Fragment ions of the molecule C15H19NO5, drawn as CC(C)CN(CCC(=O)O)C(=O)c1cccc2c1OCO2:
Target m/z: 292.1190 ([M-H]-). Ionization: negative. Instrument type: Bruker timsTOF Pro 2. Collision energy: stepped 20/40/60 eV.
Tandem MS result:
[65.0043, 5]
[91.0194, 100] <C6H3O->
[121.0297, 21] <C7H5O2->
[220.0981, 72] <C12H14NO3->
[292.1191, 10] <C15H18NO5->
Ion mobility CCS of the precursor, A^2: 171.0
